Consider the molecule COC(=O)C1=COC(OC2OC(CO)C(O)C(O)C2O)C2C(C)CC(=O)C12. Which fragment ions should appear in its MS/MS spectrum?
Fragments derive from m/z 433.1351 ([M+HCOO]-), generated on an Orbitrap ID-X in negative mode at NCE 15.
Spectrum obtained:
strong (above 30% of base peak):
44.998; 225.076
medium (5-30%):
89.024; 101.024; 179.056; 433.134
weak (below 5%):
119.035; 161.045; 207.066; 387.128
